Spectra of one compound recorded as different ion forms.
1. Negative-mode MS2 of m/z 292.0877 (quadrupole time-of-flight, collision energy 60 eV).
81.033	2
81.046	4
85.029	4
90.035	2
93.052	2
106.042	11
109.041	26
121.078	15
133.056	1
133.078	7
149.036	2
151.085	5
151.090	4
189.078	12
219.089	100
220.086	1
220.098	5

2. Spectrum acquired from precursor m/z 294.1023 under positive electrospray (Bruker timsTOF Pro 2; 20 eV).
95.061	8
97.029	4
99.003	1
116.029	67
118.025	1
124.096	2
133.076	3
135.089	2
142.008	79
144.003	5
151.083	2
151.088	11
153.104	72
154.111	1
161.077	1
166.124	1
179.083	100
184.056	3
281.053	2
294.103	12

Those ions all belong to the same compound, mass 293.0950 from 292.0877 as [M-H]-, 293.0950 from 294.1023 as [M+H]+.
- Composition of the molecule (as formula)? C12H15N5O2S
- Major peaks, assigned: from the [M+H]+ precursor, 179.083 C9H11N2O2+; 153.104 C8H13N2O+; 151.088 C8H11N2O+; 142.008 C4H4N3OS+; 116.029 C3H6N3S+
- Enter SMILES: Cc1nnc(NC(=O)C2CCOC2c2cnn(C)c2)s1
